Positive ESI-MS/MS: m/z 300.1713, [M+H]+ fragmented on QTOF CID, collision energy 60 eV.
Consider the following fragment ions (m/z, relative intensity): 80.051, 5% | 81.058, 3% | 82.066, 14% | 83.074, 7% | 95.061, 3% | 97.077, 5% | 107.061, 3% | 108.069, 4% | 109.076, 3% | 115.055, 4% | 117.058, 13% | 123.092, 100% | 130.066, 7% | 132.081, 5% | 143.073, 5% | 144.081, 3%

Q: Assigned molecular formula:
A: C17H21N3O2
Q: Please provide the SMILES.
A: Cc1n[nH]c(C)c1C(C)C(=O)N1CC(CO)c2ccccc21
